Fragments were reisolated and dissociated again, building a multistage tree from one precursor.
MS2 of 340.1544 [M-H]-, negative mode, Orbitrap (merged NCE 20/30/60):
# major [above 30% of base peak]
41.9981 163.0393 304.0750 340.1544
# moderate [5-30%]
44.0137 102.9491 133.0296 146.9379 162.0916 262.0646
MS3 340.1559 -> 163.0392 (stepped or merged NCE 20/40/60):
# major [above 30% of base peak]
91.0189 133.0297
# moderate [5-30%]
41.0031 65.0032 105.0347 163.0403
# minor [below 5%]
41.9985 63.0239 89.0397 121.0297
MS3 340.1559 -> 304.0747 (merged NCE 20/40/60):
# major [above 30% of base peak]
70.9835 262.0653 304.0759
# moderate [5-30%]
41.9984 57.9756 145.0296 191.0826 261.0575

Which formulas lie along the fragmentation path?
C20H22NO4- -(C11H15NO)-> C9H7O3-
C20H22NO4- -(CH10N)-> C19H12O4-
Elemental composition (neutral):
C20H23NO4
Structure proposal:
CCC(C(=O)NCCC(O)c1ccc2c(c1)OCO2)c1ccccc1
